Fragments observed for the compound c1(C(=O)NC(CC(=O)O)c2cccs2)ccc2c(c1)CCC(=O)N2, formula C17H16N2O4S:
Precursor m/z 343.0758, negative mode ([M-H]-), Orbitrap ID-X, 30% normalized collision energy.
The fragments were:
41.998 23
146.061 3
153.002 5
189.067 100
265.099 3
283.056 4
343.078 7
